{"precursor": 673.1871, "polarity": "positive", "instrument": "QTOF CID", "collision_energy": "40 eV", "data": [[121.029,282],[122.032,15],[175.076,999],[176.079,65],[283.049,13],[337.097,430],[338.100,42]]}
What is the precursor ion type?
[2M+H]+
Chemical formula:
C14H16N4O4S
Any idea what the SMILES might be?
CS(=O)(=O)c1nnc(NC(=O)c2ccc(OCC3CC3)cc2)[nH]1
